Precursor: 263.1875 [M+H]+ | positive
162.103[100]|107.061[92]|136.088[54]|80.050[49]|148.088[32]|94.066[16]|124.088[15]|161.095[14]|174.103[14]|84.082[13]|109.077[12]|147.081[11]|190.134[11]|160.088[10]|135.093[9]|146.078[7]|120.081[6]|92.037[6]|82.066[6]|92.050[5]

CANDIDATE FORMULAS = C11H23FN4O2 (-1.1 ppm), C12H27N2O2P (-3.0 ppm), C14H22N4O (+3.3 ppm), C13H27ClN2O (-3.7 ppm), C14H30S2 (+5.1 ppm); 8 CHNOPSFCl formulas within 10 ppm
FORMULA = C14H22N4O
FRAGMENTS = 162.103 C9H12N3+; 136.088 C7H10N3+; 107.061 C6H7N2+
GROUPS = amide; piperidine; pyrimidine
SMILES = CCC(=O)NC1CCCN(c2ncc(C)c(C)n2)C1
INSTRUMENT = Bruker timsTOF Pro 2
COLLISION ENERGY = 60 eV
